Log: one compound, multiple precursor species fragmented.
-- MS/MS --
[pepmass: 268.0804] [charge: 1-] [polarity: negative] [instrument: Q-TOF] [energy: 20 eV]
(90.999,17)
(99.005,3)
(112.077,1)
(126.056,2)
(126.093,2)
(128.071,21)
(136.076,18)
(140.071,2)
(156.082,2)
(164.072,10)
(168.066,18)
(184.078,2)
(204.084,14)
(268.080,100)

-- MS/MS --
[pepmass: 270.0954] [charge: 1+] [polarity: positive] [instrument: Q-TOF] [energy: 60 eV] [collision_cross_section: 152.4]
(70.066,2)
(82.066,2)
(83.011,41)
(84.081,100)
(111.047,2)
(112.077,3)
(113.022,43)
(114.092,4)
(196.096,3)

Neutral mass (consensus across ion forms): 269.0877 from 268.0804 as [M-H]-, 269.0881 from 270.0954 as [M+H]+
- Top-ranked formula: C10H14F3NO4
- Major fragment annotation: from the [M-H]- precursor, 204.084 C9H12F2NO2-; 168.066 C8H10NO3-; 164.072 C9H10NO2-; 136.076 C8H10NO-; 128.071 C6H10NO2-
- Deduced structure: O=C(O)C1CCCCN1C(=O)COCC(F)(F)F
